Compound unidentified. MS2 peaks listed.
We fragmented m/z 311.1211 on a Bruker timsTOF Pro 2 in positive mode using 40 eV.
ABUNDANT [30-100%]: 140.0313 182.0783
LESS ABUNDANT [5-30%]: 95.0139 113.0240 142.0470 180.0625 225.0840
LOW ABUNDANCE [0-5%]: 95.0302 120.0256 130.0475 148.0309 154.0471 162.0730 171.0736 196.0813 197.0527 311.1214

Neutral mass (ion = [M+H]+): 311.1211 - 1.0073 = 310.1138 Da.
Formula: C15H16F2N2O3, +3.0 ppm, RDBE 8 (one of 45 candidates at 10 ppm).
Top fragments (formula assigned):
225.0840 C11H11F2N2O+, loss of C4H6O2
182.0783 C10H10F2N+, loss of C5H7NO3
180.0625 C10H8F2N+, loss of C5H9NO3
142.0470 C7H6F2N+, loss of C8H11NO3
140.0313 C7H4F2N+, loss of C8H13NO3
113.0240 C5H5O3+, loss of C10H12F2N2
Fragment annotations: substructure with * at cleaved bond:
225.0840 *C(=O)NC1CCN(c2c(F)cccc2F)C1
182.0783 *C1CCN(c2c(F)cccc2F)C1
180.0625 *C1CCN(c2c(F)cccc2F)C1
113.0240 *C(=O)C1(C(=O)O)CC1
Our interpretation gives 1-{[1-(2,6-difluorophenyl)pyrrolidin-3-yl]carbamoyl}cyclopropane-1-carboxylic acid (C15H16F2N2O3): O=C(O)C1(C(=O)NC2CCN(c3c(F)cccc3F)C2)CC1
